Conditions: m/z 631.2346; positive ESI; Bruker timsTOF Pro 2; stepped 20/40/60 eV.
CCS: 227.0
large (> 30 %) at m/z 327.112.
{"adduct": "[2M+Na]+", "neutral_mass": "304.1223", "formula": "C16H17FN2O3"}
